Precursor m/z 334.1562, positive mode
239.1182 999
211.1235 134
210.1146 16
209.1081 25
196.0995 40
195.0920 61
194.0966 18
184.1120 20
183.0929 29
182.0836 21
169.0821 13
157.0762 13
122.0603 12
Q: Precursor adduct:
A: [M+H]+
Q: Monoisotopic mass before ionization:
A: 333.1477
Q: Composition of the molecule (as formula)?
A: C20H19N3O2
Q: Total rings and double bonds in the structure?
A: 13
Q: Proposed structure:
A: O=C(Oc1cccnc1)c1nn(-c2ccccc2)c2c1CCCCC2
Q: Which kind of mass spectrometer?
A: Bruker timsTOF Pro 2
Q: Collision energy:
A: 40 eV
Q: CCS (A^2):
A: 189.7
